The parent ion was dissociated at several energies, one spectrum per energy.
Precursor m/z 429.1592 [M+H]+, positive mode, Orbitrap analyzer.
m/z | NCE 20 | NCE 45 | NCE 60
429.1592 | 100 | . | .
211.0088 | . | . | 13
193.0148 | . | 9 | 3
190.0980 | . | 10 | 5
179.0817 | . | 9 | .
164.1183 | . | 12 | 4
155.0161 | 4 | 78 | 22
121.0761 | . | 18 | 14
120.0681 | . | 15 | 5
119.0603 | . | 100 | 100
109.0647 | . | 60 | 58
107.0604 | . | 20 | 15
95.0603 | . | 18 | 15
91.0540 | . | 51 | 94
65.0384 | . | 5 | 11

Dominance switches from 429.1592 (C21H25N4O4S+) to 119.0603 (C7H7N2+) across the collision energy range.
Which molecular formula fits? C21H24N4O4S. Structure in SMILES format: Cc1ccc(S(=O)(=O)N2C(=O)CCC2C(=O)N2CCN(c3ccccn3)CC2)cc1. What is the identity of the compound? 1-(4-METHYLBENZENESULFONYL)-5-[4-(PYRIDIN-2-YL)PIPERAZINE-1-CARBONYL]PYRROLIDIN-2-ONE.
